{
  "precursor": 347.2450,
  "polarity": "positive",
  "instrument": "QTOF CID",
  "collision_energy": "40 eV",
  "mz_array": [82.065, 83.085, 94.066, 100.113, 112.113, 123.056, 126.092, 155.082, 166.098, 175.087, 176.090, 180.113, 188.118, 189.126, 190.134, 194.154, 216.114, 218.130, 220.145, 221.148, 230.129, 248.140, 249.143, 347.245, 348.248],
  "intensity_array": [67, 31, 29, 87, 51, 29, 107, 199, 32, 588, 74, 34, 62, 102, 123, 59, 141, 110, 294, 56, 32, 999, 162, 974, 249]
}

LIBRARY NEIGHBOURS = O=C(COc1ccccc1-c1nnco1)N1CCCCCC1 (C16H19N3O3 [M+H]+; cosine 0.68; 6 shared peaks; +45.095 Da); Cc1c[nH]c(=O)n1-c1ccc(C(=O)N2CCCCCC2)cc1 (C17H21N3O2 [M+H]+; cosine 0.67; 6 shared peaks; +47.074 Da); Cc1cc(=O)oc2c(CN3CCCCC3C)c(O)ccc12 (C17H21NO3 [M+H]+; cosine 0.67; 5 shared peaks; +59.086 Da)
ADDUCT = [M+H]+
FORMULA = C19H30N4O2
SMILES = COCc1nc(C)cc(N2CCCC(C(=O)N3CCC(C)CC3)C2)n1
NAME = 2-(methoxymethyl)-4-methyl-6-[3-(4-methylpiperidine-1-carbonyl)piperidin-1-yl]pyrimidine
